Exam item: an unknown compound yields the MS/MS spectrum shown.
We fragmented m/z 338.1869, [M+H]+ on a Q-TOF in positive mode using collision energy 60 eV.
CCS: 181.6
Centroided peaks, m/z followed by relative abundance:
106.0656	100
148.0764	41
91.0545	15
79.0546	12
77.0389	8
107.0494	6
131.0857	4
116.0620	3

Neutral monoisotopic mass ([M+H]+): 338.1869 - 1.0073 = 337.1796 Da
Formula: C20H23N3O2, +1.8 ppm, RDBE 11 (one of 29 candidates at 10 ppm).
Top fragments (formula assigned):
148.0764 C9H10NO+, loss of C11H14N2O
131.0857 C10H11+, loss of C10H13N3O2
106.0656 C7H8N+, loss of C13H16N2O2
91.0545 C7H7+, loss of C13H17N3O2; benzyl/tropylium
79.0546 C6H7+, loss of C14H17N3O2
77.0389 C6H5+, loss of C14H19N3O2; phenyl
Fragment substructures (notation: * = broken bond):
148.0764 *Cc1cccc(NC(C)=O)c1
131.0857 *CC(C)C(*)c1ccccc1
79.0546 *c1ccccc1
77.0389 *c1ccccc1
Candidate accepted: O=C(C)Nc1cccc(CNC(=O)N2CC(C)C2c2ccccc2)c1, C20H23N3O2.
